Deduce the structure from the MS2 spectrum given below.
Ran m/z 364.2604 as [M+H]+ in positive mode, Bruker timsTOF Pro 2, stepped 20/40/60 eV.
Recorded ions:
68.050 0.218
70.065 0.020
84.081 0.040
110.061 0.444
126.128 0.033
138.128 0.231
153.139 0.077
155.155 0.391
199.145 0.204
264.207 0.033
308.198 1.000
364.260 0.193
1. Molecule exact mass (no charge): 363.2522
2. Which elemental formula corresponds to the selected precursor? C20H34N3O3+
3. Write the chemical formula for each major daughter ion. 308.198 C16H26N3O3+, 199.145 C10H19N2O2+, 155.155 C9H19N2+, 153.139 C9H17N2+, 138.128 C9H16N+, 110.061 C6H8NO+, 84.081 C5H10N+, 68.050 C4H6N+
4. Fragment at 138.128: C9H16N+
5. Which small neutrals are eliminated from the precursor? C4H8 (butene) to 308.198
6. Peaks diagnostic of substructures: 84.081 = tetrahydropyridinium (piperidine type)
7. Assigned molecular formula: C20H33N3O3
8. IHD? 6
9. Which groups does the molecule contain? tertiary amine; carbamate; piperidine; pyrrolidine
10. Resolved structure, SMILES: Cc1noc(C)c1CN1CCCCC1C1CCCN1C(=O)OC(C)(C)C
11. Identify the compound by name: tert-butyl 2-{1-[(3,5-dimethyl-1,2-oxazol-4-yl)methyl]piperidin-2-yl}pyrrolidine-1-carboxylate
